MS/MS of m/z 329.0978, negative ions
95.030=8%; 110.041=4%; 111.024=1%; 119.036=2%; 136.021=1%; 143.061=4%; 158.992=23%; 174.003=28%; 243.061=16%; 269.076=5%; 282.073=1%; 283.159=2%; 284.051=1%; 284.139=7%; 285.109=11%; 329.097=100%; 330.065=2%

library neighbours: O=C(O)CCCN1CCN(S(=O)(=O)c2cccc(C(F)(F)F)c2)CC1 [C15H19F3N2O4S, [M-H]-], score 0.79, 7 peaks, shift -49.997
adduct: [M-H]-
formula: C14H19FN2O4S
smiles: O=C(O)CCCN1CCN(S(=O)(=O)c2ccc(F)cc2)CC1
name: 4-[4-(4-fluorobenzenesulfonyl)piperazin-1-yl]butanoic acid
instrument: Bruker timsTOF Pro 2
collision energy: 20/40/60 eV combined
ccs: 178.8
